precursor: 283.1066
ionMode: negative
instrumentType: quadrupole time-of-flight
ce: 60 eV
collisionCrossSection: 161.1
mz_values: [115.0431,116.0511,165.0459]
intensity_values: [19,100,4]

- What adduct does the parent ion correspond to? [M-H]-
- Formula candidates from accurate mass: C9H21FN4OS2 (-0.7 ppm), C14H15F3N2O (+0.8 ppm), C13H26Cl2S (+2.3 ppm), C11H24O4S2 (+8.0 ppm); 29 CHNOPSFCl formulas within 10 ppm
- Formula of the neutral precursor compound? C14H15F3N2O
- Equivalents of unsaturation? 7
- Substructures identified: amide; benzene ring; indole; trifluoromethyl
- Top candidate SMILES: CCN(CCC(F)(F)F)C(=O)c1cc2ccccc2[nH]1
- Identified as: N-ethyl-N-(3,3,3-trifluoropropyl)-1H-indole-2-carboxamide
